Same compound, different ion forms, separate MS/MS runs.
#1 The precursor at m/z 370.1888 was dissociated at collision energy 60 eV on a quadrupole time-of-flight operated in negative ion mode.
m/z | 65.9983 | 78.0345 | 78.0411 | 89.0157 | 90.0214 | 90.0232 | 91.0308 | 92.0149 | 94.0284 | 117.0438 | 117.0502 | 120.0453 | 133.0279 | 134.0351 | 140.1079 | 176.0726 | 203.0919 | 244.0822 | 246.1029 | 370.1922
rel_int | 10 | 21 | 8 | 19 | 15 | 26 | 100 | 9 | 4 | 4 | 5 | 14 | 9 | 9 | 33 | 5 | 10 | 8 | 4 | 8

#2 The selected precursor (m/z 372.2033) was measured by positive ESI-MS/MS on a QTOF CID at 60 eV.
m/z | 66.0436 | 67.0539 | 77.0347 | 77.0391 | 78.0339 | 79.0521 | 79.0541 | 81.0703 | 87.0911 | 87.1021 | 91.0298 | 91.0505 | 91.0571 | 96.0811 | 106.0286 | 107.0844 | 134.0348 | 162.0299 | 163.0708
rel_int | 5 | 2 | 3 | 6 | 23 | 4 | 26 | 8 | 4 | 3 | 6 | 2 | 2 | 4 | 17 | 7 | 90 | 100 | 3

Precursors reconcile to 371.1961 from 370.1888 as [M-H]-; 371.1960 from 372.2033 as [M+H]+.
Question: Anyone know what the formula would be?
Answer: C19H25N5O3
Question: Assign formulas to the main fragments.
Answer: from the [M+H]+ precursor, 162.0299 C7H4N3O2+, 134.0348 C6H4N3O+, 106.0286 C6H4NO+, 79.0541 C6H7+, 78.0339 C5H4N+
Question: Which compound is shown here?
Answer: 6-[4-(3-cyclopentylpropanoyl)piperazine-1-carbonyl]-2H,3H-[1,2,4]triazolo[4,3-a]pyridin-3-one
Question: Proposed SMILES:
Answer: O=C(CCC1CCCC1)N1CCN(C(=O)c2ccc3n[nH]c(=O)n3c2)CC1
